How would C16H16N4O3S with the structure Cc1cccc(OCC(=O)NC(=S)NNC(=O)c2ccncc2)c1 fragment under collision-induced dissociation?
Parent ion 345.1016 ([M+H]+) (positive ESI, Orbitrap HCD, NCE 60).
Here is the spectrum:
79.0413 (int. 100) "C5H5N+"; 94.0522 (int. 9) "C5H6N2+"; 105.0444 (int. 89) "C6H5N2+"; 107.0363 (int. 5); 109.0644 (int. 2) "C7H9O+"; 111.0312 (int. 9)
120.0554 (int. 3) "C6H6N3+"; 121.0394 (int. 40) "C6H5N2O+"; 122.0472 (int. 69) "C6H6N2O+"; 138.0661 (int. 4) "C6H8N3O+"; 165.0117 (int. 4) "C7H5N2OS+"; 180.0228 (int. 12) "C7H6N3OS+"
